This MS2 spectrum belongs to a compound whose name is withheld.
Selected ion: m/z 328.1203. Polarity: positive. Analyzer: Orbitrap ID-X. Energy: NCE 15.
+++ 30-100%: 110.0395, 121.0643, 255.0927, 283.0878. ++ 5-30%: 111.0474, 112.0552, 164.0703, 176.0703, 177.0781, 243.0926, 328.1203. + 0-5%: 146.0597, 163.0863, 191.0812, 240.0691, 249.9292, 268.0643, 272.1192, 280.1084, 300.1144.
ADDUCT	[M+H]+
FRAGMENTS	164.0703 C9H10NO2+, 121.0643 C8H9O+
FORMULA	C16H14FN5O2
GROUPS	amide, methoxy, benzene ring, aryl fluoride
SMILES	COc1cccc(CNC(=O)c2nnn(-c3ccc(F)cc3)n2)c1
